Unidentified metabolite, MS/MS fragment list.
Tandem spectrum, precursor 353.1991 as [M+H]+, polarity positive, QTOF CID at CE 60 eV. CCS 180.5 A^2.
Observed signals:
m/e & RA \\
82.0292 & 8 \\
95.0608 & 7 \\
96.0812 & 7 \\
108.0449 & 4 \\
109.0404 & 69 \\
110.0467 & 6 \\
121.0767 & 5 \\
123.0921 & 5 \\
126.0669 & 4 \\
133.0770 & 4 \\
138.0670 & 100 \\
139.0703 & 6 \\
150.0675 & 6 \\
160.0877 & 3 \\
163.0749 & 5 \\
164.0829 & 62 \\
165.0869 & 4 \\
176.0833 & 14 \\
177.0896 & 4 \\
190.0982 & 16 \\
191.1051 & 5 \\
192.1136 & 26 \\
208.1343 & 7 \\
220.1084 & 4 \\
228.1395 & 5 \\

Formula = C17H25FN4O3
Smiles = COc1ccnc(N2CCC(C(=O)N3CCCC(F)(CO)C3)CC2)n1
